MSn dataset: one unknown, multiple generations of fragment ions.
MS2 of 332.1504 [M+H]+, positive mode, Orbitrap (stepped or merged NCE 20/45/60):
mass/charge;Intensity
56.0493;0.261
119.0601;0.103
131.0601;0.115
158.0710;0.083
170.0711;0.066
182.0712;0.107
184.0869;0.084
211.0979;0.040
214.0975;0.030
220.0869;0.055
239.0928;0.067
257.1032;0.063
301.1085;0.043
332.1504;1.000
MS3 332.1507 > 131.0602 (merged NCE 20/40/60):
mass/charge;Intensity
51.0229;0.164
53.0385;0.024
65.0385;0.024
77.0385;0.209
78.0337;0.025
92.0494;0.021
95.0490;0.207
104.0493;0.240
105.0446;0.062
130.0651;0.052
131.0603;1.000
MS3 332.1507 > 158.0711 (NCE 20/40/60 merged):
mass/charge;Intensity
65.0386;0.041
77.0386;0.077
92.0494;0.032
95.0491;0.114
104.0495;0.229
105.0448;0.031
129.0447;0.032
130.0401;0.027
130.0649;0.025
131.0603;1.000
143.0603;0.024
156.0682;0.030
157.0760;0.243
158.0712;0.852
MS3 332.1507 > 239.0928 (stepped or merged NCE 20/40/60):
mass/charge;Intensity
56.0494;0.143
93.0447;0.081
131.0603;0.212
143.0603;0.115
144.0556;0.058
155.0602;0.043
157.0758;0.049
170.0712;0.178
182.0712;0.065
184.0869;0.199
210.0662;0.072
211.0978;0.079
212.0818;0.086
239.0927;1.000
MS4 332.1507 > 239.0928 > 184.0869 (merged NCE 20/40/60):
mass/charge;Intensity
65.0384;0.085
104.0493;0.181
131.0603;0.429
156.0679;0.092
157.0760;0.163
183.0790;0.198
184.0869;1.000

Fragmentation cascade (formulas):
C19H18N5O+ -(C6H7N)-> C13H11N4O+ -(C2HNO)-> C11H10N3+
{"formula": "C19H17N5O", "smiles": "Cc1c(N=Cc2nc3ccccc3[nH]2)c(=O)n(-c2ccccc2)n1C"}
